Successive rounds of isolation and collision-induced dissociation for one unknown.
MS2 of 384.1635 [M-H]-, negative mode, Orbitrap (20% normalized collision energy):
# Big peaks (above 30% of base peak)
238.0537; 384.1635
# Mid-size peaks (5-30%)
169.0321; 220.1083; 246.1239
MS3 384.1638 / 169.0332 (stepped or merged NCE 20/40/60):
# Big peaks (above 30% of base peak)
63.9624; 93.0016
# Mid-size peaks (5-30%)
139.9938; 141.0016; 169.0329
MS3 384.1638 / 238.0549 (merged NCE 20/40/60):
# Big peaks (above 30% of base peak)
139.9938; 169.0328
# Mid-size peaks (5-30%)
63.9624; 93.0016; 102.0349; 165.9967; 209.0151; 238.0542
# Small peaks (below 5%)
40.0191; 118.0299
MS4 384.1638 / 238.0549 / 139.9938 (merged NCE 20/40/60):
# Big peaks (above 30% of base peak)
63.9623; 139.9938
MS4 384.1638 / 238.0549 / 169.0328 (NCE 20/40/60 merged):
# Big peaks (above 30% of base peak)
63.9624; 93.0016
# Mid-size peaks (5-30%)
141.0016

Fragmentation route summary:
C22H26NO3S-, minus C14H17NO gives C8H9O2S-
C22H26NO3S-, minus C11H14 gives C11H12NO3S-, minus C5H8NO gives C6H4O2S-
C22H26NO3S-, minus C11H14 gives C11H12NO3S-, minus C3H3NO gives C8H9O2S-
1. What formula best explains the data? C22H27NO3S
2. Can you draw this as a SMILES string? CCS(=O)(=O)c1ccc(C(C)NC(=O)C2(c3cccc(C)c3)CCC2)cc1
